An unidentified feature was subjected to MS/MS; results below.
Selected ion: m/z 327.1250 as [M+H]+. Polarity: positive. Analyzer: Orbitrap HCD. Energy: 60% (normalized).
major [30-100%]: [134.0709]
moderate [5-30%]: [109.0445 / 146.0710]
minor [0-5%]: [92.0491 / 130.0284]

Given [M+H]+, one obtains M = 327.1250 - 1.0073 = 326.1177 Da.
Formula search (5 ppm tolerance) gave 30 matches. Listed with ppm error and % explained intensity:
C17H15FN4O2 -0.6 ppm, 100%
C12H16ClFN8 +2.1 ppm, 100%
C14H16F2N4O3 -4.1 ppm, 100%
Peak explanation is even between C17H15FN4O2 and C12H16ClFN8. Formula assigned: C17H15FN4O2 (-0.6 ppm, RDBE 12).
Fragment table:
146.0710 C8H8N3+, loss of C9H8FNO2
134.0709 C7H8N3+, loss of C10H8FNO2
109.0445 C7H6F+, loss of C10H10N4O2; fluorobenzyl
Substructures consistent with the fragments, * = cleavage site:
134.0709 *Nc1nc2ccccc2[nH]1
109.0445 *Cc1ccccc1F
The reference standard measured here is N-{[(1H-1,3-BENZODIAZOL-2-YL)CARBAMOYL]METHYL}-2-(2-FLUOROPHENYL)ACETAMIDE, C17H15FN4O2, O=C(Cc1ccccc1F)NCC(=O)Nc1nc2ccccc2[nH]1.
